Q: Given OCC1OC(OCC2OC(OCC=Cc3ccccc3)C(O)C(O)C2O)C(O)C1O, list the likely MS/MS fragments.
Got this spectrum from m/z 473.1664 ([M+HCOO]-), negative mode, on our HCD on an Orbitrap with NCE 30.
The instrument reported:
Intense: 44.9978 [CHO2-]; 59.0135 [C2H3O2-]; 71.0135 [C3H3O2-]; 89.0242 [C3H5O3-]; 101.0242 [C4H5O3-]; 113.0243 [C5H5O3-]; 125.0243 [C6H5O3-]; 131.0349 [C5H7O4-]; 161.0456 [C6H9O5-]
Moderate: 73.0292 [C3H5O2-]; 85.0293 [C4H5O2-]; 143.0349 [C6H7O4-]; 149.0455 [C5H9O5-]; 159.0299 [C6H7O5-]; 233.0663 [C9H13O7-]; 293.0876 [C11H17O9-]
